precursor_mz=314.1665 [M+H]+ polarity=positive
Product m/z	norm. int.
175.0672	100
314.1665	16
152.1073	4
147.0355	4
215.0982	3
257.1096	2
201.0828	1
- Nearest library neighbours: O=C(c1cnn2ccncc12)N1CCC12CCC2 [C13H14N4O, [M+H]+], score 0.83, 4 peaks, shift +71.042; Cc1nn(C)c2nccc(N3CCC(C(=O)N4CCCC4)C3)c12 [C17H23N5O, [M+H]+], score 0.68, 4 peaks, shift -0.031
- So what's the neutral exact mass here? 313.1590
- What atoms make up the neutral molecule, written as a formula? C18H20FN3O
- Elemental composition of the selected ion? C18H21FN3O+
- Fragmentation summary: 175.0672 C10H8FN2+; 152.1073 C9H14NO+; 147.0355 C8H4FN2+
- Ring/double-bond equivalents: 10
- What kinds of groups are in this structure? lactam; aniline nitrogen; nitrile; benzene ring; piperidine; aryl fluoride
- Please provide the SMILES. N#Cc1cc(F)ccc1N1CCC2C(CCC(=O)N2C2CC2)C1
- Compound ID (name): 2-(1-cyclopropyl-2-oxo-decahydro-1,6-naphthyridin-6-yl)-5-fluorobenzonitrile
- Instrument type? Bruker timsTOF Pro 2
- Energy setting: 20 eV
- Collision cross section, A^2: 166.6
